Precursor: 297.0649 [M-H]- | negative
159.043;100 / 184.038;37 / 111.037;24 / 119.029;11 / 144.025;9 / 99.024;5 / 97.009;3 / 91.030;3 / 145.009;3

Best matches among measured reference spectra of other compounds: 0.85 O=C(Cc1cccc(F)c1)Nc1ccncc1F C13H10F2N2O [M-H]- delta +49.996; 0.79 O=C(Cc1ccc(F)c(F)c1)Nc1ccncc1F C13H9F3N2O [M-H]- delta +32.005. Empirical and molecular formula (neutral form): C14H10F4N2O. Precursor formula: C14H9F4N2O-. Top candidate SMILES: O=C(Cc1cccc(C(F)(F)F)c1)Nc1ccncc1F. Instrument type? Bruker timsTOF Pro 2. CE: 60 eV. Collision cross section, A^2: 163.1.
